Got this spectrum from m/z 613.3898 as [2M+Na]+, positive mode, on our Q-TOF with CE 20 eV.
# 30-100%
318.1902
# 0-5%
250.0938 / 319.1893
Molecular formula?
C14H25N5O2
Best-matching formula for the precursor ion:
C28H50N10NaO4+
